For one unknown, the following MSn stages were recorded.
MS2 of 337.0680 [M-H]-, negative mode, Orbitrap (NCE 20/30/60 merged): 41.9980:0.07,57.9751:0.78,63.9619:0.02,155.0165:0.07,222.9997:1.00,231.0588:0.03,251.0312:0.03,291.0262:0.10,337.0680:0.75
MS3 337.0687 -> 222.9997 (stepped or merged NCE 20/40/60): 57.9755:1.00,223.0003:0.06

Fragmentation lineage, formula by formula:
C15H17N2O3S2- -(C6H10O2)-> C9H7N2OS2-
- What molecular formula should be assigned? C15H18N2O3S2
- Proposed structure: CCOC(=O)CCCSc1nc2sc3c(c2c(=O)[nH]1)CCC3
